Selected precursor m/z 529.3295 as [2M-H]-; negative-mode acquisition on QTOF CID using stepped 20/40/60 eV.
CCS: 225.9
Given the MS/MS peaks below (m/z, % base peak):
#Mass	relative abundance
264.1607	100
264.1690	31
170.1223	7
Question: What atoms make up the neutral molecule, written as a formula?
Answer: C15H23NO3
Question: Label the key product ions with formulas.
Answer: 264.1607 C15H22NO3-
